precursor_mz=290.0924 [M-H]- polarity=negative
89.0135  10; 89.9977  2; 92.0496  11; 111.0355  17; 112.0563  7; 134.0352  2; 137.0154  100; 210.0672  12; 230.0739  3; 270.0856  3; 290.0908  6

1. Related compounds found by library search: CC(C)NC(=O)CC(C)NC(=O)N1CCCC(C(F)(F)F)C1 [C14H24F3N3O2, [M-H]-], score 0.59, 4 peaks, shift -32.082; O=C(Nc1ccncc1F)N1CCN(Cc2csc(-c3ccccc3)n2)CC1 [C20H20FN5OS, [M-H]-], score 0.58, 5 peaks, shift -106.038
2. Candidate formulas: C8H19ClFN3O5 (-0.2 ppm), C12H13F4N3O (+0.7 ppm), C11H18ClF4NO (-5.6 ppm), C11H19Cl2N5 (-7.1 ppm); 32 CHNOPSFCl formulas within 10 ppm
3. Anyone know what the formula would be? C12H13F4N3O
4. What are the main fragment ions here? 137.0154 C6H2FN2O-; 112.0563 C6H7FN-; 111.0355 C5H4FN2-; 92.0496 C6H6N-; 89.0135 C5HN2-
5. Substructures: urea; pyridine; piperidine; trifluoromethyl; aryl fluoride
6. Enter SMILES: O=C(Nc1ccncc1F)N1CCC(C(F)(F)F)CC1
7. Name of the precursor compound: N-(3-fluoropyridin-4-yl)-4-(trifluoromethyl)piperidine-1-carboxamide
8. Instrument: Bruker timsTOF Pro 2
9. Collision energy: 40 eV
10. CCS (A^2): 160.4
